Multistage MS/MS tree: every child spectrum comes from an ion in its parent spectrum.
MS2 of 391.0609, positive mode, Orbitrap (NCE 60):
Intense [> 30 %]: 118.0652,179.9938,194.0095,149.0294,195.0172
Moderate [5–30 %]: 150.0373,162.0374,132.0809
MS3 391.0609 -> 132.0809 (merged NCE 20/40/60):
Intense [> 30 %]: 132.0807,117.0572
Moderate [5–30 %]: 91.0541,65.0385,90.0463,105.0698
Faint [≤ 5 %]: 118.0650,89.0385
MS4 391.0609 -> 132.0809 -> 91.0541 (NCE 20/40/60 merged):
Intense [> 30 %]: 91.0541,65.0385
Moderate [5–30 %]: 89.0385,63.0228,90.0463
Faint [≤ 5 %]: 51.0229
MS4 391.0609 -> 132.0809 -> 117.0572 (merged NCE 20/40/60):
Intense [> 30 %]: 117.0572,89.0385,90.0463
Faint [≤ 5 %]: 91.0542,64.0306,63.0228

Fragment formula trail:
C18H19N2O2S3+ -(C9H9NO2S3)-> C9H10N+ -(C2H3N)-> C7H7+
C18H19N2O2S3+ -(C9H9NO2S3)-> C9H10N+ -(CH3)-> C8H7N+
adduct	[M+H]+
formula	C18H18N2O2S3
class	Indoles and derivatives
smiles	Cc1csc(-c2cc(S(=O)(=O)N3c4ccccc4CC3C)c(C)s2)n1
